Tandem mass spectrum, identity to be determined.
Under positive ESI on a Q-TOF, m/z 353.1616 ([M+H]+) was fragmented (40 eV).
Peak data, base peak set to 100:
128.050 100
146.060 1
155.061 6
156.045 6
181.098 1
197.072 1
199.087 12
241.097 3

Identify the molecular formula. C19H20N4O3
Top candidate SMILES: CC(C)c1nnc(C2CN(C(=O)c3ccc4ccccc4n3)CCO2)o1
